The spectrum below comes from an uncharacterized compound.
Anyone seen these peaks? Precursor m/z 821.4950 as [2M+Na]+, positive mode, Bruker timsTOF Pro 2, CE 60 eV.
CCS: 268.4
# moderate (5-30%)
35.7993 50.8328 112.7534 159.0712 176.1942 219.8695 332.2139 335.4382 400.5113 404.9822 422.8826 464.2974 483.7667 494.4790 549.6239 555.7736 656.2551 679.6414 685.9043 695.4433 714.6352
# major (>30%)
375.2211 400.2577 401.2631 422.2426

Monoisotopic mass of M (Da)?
399.2522
Which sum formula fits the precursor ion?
C46H66N6NaO6+
What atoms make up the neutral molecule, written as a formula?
C23H33N3O3
Sum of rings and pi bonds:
9
Structural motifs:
amide; tertiary amine; carbamate; benzene ring; piperidine
Can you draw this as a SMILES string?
O=C(OCc1ccccc1)N1CCC(CN2CCCN(C(=O)C3CC3)CC2)CC1
Compound:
benzyl 4-[(4-cyclopropanecarbonyl-1,4-diazepan-1-yl)methyl]piperidine-1-carboxylate
